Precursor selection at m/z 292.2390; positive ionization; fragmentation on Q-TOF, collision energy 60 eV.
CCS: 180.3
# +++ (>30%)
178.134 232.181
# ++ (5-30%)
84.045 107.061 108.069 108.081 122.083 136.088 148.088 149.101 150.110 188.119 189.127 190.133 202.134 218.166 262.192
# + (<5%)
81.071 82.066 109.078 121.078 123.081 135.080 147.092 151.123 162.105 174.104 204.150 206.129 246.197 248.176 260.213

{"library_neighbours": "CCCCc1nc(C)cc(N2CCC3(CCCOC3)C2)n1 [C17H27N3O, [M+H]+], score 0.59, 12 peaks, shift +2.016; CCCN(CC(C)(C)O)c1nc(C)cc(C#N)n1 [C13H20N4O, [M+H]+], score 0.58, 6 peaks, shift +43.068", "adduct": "[M+H]+", "formula": "C17H29N3O", "groups": "alcohol; pyrrolidine; pyrimidine", "smiles": "CCCCc1nc(C)cc(N2CCC(CO)(CCC)C2)n1"}
